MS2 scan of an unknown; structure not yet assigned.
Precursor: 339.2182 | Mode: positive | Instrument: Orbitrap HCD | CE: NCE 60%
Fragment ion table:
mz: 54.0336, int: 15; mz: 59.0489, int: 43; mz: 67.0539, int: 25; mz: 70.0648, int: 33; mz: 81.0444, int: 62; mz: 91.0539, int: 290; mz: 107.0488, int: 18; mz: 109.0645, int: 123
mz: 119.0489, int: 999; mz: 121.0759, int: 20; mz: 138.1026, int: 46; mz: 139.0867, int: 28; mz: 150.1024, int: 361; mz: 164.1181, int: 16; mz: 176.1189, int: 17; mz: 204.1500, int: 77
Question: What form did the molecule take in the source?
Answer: [M+H]+
Question: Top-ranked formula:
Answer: C20H26N4O
Question: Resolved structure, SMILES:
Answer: Cc1ccccc1C(=O)NC1CCN(c2ccnc(C(C)C)n2)CC1
